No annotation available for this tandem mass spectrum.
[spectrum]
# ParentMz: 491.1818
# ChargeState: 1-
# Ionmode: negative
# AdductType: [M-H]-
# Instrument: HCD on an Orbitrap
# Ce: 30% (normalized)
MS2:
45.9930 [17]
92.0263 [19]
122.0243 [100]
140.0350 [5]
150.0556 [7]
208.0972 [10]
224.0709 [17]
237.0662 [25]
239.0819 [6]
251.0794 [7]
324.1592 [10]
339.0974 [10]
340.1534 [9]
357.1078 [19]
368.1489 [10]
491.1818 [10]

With [M-H]- as the ion type, we get M = 491.1818 + 1.0073 = 492.1891.
Searched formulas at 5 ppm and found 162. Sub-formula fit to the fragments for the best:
C13H31ClFN10O5P +0.3 ppm, 100%
C22H29ClN6O5 +0.6 ppm, 100%
C25H30F2N2O4S -0.7 ppm, 100%
C21H29N6O6P +0.9 ppm, 100%
C27H28N2O7 -1.2 ppm, 100%
Candidate C27H28N2O7 preferred (-1.2 ppm, RDBE 15); candidates such as C22H29ClN6O5 achieve the same coverage only with more heteroatom kinds.
Proposed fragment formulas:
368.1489 C21H22NO5-, loss of C6H5NO2
357.1078 C18H17N2O6-, loss of C9H10O
339.0974 C18H15N2O5-, loss of C9H12O2
324.1592 C20H22NO3-, loss of C7H5NO4
237.0662 C14H9N2O2-, loss of C13H18O5
208.0972 C11H14NO3-, loss of C16H13NO4
122.0243 C6H4NO2-, loss of C21H23NO5
92.0263 C6H4O-, loss of C21H23N2O6
45.9930 NO2-, loss of C27H27NO5
Here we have cilnidipine, C27H28N2O7, whose SMILES is COCCOC(=O)C1=C(C)NC(C)=C(C(=O)OCC=Cc2ccccc2)C1c1cccc([N+](=O)[O-])c1.
